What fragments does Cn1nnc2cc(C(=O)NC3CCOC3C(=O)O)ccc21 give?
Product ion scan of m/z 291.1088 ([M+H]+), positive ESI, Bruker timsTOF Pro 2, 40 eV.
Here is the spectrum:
+++, above 30% of base peak: [104.050, 132.045, 133.064, 160.051]
++, 5-30%: [77.039, 159.067, 177.078, 189.078, 217.110, 233.104, 245.104, 263.115]
